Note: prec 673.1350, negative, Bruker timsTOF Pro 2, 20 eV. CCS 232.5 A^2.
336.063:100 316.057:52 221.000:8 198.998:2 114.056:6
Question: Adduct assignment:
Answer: [2M-H]-
Question: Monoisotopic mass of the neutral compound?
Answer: 337.0708
Question: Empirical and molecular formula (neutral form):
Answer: C12H14F3N3O3S
Question: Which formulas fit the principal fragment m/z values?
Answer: 221.000 C7H4F3N2OS-; 114.056 C5H8NO2-
Question: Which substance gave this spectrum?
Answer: 1-{[2,2,2-trifluoro-1-(4-methyl-1,3-thiazol-2-yl)ethyl]carbamoyl}pyrrolidine-3-carboxylic acid
Question: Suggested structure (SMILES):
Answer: Cc1csc(C(NC(=O)N2CCC(C(=O)O)C2)C(F)(F)F)n1
